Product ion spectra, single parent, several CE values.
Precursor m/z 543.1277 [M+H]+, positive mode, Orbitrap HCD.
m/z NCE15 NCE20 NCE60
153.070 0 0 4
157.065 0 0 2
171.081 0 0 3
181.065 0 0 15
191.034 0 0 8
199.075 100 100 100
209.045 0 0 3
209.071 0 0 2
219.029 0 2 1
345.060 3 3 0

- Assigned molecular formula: C30H22O10
- What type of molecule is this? Phenylpropanoids and polyketides > Linear 1,3-diarylpropanoids > Chalcones and dihydrochalcones
- Predicted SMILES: O=C(c1c(O)cc(O)cc1O)C(c1coc2cc(O)cc(O)c2c1=O)C(c1ccc(O)cc1)c1ccc(O)cc1
- Proper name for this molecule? Chamaechromone
- Anyone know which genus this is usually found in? Stellera
